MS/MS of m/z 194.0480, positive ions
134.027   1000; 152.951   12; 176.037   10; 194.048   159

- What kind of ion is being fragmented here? [M+H]+
- Calc. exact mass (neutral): 193.0409
- Which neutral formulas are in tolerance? C9H8ClN3 (+0.3 ppm), C6H11NO4S (-0.8 ppm), C7H4FN5O (+3.8 ppm), C5H9FN3O2P (-4.8 ppm)
- Neutral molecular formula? C6H11NO4S
- Functional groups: carboxylic acid, sulfonamide
- Report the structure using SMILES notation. O=C(O)CCN1CCCS1(=O)=O
- What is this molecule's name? 3-(1,1-dioxo-1,2-thiazolidin-2-yl)propanoic acid
- Instrument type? Orbitrap ID-X
- Collision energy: NCE 15%
